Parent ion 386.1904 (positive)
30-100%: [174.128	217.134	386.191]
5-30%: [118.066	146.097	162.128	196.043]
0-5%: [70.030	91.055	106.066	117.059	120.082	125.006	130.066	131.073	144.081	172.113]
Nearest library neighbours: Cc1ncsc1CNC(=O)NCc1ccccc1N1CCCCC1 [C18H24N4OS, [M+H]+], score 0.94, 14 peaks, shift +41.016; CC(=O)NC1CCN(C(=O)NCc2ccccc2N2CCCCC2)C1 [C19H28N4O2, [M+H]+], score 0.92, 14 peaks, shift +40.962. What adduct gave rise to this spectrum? [M+H]+. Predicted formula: C21H27N3O2S. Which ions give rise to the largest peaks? 217.134 C13H17N2O+; 196.043 C9H10NO2S+; 174.128 C12H16N+; 162.128 C11H16N+; 146.097 C10H12N+; 131.073 C9H9N+; 118.066 C8H8N+; 91.055 C7H7+. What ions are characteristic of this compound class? 91.055 = benzyl/tropylium. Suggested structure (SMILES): O=C(NCc1ccccc1N1CCCCC1)N1CCOC(c2ccsc2)C1. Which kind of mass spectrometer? Bruker timsTOF Pro 2. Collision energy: 20/40/60 eV combined. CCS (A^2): 194.7.
